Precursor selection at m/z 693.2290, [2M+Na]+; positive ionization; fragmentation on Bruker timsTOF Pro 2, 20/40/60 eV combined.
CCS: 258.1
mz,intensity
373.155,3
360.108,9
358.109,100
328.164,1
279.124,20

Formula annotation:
C17H21NO4S
